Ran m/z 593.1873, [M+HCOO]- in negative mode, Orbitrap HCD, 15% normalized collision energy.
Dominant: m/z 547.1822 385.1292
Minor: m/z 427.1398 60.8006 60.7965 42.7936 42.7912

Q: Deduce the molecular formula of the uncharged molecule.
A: C27H32O12
Q: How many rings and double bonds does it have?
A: 12
Q: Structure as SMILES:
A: c1(CCC(C)(C)O)c(OC2OC(CO)C(O)C(O)C2O)cc(O)c2c(=O)c(O)c(-c3ccc(OC)cc3)oc12
Q: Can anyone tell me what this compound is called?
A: Maohuoside A
